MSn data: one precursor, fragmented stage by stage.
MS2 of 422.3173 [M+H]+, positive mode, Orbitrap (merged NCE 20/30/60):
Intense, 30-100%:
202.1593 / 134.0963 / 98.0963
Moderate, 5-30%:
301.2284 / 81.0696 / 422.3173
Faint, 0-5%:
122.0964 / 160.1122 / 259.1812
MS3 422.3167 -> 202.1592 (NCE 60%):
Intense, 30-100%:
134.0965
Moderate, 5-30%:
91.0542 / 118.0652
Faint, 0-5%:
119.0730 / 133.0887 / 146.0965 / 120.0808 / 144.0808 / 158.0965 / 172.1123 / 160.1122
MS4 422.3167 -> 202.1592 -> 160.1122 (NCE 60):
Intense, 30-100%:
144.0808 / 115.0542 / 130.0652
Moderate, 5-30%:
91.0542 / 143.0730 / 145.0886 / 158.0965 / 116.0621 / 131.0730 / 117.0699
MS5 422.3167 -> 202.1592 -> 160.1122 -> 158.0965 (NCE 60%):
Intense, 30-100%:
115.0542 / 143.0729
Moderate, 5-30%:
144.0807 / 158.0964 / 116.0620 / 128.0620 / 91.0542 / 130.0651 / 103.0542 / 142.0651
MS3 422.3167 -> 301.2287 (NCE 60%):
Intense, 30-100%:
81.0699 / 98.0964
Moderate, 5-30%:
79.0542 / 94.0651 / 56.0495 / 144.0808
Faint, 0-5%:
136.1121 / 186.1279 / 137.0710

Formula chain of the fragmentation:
C27H40N3O+ -(C13H20N2O)-> C14H20N+ -(C3H6)-> C11H14N+ -(H2)-> C11H12N+
C27H40N3O+ -(C8H11N)-> C19H29N2O+
Q: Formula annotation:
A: C27H39N3O
Q: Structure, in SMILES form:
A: CN(C)c1ccc(C2(CNC(=O)Nc3c(C(C)C)cccc3C(C)C)CCCC2)cc1
Q: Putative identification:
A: Nevanimibe
